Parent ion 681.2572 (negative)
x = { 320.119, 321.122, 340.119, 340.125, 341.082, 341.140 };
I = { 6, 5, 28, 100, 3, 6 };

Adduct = [2M-H]-
Formula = C17H19N5OS
Rdbe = 11
Instrument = Bruker timsTOF Pro 2
Collision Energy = 20 eV
Ccs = 255.9
